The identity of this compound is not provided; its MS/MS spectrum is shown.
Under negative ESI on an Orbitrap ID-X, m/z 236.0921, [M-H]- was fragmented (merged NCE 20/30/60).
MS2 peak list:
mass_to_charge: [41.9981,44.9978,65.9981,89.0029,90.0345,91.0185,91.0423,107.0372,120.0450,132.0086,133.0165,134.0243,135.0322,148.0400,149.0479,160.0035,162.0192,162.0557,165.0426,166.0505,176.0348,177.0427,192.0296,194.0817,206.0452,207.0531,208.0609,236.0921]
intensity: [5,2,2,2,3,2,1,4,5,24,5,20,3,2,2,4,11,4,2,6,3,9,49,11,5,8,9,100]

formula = C12H15NO4
smiles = O=C(C)Nc1ccc(C(=O)OC)c(OCC)c1
name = Ethopabate
